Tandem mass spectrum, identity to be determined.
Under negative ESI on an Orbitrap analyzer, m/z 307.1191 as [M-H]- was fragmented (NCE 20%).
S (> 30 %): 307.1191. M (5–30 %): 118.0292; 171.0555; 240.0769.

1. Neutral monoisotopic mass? 308.1273
2. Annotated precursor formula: C17H15N4O2-
3. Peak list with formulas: 240.0769 C13H10N3O2-, 171.0555 C10H7N2O-, 118.0292 C7H4NO-
4. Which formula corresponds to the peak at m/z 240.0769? C13H10N3O2-
5. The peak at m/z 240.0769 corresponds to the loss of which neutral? C4H5N
6. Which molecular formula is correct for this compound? C17H16N4O2
7. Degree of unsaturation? 12
8. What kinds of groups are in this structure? amide; benzene ring; pyrazole
9. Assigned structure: N(CCn1cccc1)C(=O)c1[nH]nc2c1COc1ccccc1-2
